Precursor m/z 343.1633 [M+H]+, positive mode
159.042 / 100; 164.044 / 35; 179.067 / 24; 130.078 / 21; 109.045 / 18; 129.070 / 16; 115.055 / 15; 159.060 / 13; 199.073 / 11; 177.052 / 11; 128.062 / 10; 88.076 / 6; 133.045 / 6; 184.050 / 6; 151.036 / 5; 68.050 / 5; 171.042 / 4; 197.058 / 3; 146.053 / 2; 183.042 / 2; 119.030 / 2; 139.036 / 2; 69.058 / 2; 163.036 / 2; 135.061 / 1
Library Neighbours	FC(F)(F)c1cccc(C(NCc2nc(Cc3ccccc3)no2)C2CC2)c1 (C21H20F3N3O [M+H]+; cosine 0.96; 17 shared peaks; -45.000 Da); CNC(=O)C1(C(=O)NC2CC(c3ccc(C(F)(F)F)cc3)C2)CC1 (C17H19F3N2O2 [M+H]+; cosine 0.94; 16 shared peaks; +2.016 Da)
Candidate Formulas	C12H27FN4O2S2 (+0.2 ppm), C17H21F3N2O2 (+1.5 ppm), C11H26N4O6S (-3.7 ppm), C10H24FN6O4P (-6.0 ppm), C12H22N8O2S (-7.7 ppm); 55 CHNOPSFCl formulas within 10 ppm
Formula	C17H21F3N2O2
Fragments	179.067 C11H9F2+, 164.044 C10H6F2+, 159.042 C8H6F3+, 130.078 C10H10+, 109.045 C7H6F+
Smiles	O=C(CNC(c1cccc(C(F)(F)F)c1)C1CC1)N1CCOCC1
Instrument	Bruker timsTOF Pro 2
Collision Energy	60 eV
Ccs	188.2
